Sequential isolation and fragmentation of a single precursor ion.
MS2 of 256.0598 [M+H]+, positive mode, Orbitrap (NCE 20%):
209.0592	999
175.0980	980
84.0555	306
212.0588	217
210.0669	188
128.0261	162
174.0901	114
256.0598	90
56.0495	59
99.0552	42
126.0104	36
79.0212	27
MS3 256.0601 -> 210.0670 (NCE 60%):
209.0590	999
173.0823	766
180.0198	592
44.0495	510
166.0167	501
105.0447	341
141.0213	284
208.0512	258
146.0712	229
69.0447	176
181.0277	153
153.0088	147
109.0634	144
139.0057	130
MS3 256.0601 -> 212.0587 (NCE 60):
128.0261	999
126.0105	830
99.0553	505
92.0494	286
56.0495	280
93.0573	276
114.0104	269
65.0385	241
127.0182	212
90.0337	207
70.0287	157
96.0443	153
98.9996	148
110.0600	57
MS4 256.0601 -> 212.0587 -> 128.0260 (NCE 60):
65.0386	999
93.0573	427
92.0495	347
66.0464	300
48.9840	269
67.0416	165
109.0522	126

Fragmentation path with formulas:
C9H11ClN5O2+ -(NO2)-> C9H11ClN4+
C9H11ClN5O2+ -(N2O)-> C9H11ClN3O+ -(C3H4N2O)-> C6H7ClN+
Formula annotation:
C9H10ClN5O2
Chemotaxonomic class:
Organonitrogen compounds / Guanidines
Structure, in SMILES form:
c1cc(CN2CCN=C2N[N+](=O)[O-])cnc1Cl
Can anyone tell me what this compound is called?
Imidacloprid
